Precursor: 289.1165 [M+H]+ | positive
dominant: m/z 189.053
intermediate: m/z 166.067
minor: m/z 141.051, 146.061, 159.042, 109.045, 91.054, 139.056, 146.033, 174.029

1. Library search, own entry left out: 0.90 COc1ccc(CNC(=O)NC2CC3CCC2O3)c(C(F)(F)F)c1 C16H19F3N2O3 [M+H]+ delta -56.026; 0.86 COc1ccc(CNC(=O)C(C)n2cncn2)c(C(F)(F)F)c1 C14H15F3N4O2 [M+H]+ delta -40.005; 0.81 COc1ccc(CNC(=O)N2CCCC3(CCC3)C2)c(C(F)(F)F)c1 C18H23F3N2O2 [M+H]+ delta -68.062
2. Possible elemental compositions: C16H17FN2S (-1.5 ppm), C13H15F3N2O2 (+2.3 ppm), C11H20F3O3P (-3.4 ppm), C8H22ClN4O3P (-9.0 ppm); 32 CHNOPSFCl formulas within 10 ppm
3. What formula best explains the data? C13H15F3N2O2
4. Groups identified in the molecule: methoxy; urea; benzene ring; trifluoromethyl
5. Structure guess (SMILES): c1(OC)ccc(CNC(=O)NC2CC2)c(C(F)(F)F)c1
6. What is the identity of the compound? 3-cyclopropyl-1-{[4-methoxy-2-(trifluoromethyl)phenyl]methyl}urea
7. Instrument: Bruker timsTOF Pro 2
8. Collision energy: 40 eV
9. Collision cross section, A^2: 158.5
